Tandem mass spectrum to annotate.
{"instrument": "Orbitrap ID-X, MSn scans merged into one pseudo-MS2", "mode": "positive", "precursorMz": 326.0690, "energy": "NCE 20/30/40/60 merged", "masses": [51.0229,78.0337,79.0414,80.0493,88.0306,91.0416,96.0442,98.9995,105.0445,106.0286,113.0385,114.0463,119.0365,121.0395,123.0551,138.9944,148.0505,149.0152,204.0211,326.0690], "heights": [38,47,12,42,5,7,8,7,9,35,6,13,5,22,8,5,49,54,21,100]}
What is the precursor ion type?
[M+H]+
From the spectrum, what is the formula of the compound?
C17H12ClN3O2
Detected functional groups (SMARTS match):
amide; benzene ring; pyridine; furan; aryl chloride
Deduced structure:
O=C(NN=Cc1ccc(-c2ccc(Cl)cc2)o1)c1cccnc1
